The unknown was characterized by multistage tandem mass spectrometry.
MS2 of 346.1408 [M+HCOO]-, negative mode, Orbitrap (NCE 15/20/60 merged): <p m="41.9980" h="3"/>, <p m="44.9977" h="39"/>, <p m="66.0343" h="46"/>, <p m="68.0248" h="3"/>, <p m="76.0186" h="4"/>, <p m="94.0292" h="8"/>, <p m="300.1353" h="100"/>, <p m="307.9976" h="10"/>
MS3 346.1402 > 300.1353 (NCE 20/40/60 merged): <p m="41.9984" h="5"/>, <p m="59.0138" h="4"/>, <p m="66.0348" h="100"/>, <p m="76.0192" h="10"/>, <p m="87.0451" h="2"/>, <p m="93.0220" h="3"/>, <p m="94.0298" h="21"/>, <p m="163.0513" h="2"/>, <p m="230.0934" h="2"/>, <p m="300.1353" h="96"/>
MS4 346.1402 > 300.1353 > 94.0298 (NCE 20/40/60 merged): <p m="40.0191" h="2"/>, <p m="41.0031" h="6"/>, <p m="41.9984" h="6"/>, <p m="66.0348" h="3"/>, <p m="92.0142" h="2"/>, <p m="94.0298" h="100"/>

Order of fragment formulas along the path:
C17H20N3O5- -(CH2O2)-> C16H18N3O3- -(C11H14N2O2)-> C5H4NO-
FORMULA: C16H19N3O3
SMILES: C1(Oc2ccc(C(=O)NCCn3cccc3)cn2)CCOC1
